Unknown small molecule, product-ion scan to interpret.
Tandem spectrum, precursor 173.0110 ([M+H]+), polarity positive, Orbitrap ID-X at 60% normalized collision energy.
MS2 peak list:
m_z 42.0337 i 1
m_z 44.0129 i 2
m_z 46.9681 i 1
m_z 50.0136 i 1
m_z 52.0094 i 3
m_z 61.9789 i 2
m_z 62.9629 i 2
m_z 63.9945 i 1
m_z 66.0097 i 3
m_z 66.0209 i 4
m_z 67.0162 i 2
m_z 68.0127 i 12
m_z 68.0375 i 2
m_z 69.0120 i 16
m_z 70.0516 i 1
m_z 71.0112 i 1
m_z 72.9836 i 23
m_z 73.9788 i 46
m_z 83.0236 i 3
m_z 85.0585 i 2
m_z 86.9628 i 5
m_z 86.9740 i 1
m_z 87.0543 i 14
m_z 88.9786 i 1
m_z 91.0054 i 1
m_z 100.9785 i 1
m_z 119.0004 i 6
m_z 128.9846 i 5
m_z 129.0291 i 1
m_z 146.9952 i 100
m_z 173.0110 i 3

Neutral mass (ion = [M+H]+): 173.0110 - 1.0073 = 172.0037 Da.
Taking C6H5ClN2O2 from the 2 candidates at 5 ppm (-1.3 ppm error, RDBE 5).
Peak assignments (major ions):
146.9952 C4H4ClN2O2+, loss of acetylene (C2H2)
128.9846 C4H2ClN2O+, loss of C2H4O
119.0004 C3H4ClN2O+, loss of C3H2O
66.0209 C3H2N2+, loss of C3H4ClO2
Cleavage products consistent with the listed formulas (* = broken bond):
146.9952 *Oc1cc(Cl)nnc1O*
Candidate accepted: Clc1cc2c(nn1)OCCO2, C6H5ClN2O2.
